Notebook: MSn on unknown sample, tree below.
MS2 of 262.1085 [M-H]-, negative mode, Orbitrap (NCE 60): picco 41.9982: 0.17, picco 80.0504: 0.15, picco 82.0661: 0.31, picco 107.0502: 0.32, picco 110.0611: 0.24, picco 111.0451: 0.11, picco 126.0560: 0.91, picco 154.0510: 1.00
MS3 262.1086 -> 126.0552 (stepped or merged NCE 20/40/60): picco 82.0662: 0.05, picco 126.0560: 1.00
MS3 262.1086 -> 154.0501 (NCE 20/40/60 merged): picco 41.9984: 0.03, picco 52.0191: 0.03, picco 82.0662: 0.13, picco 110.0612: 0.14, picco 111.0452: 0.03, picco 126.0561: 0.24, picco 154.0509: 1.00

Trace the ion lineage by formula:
C14H16NO4- -(C8H8O2)-> C6H8NO2-
C14H16NO4- -(C7H8O)-> C7H8NO3-
Q: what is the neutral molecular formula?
C14H17NO4
What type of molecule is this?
Benzenoids / Benzene and substituted derivatives
Putative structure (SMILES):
O=C(O)C1CCCCN1C(=O)OCc1ccccc1
Give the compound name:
(S)-1-N-Cbz-Pipecolinic acid
